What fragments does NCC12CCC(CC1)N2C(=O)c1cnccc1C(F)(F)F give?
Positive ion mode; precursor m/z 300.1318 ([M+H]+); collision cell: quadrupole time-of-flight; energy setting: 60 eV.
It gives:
75.005   4%;
77.039   52%;
91.055   34%;
93.071   12%;
103.030   12%;
119.011   12%;
126.016   24% C6H2F2N+;
131.025   8%;
146.022   100% C6H3F3N+;
148.037   3% C6H5F3N+;
153.026   7% C7H3F2N2+;
174.017   12% C7H3F3NO+
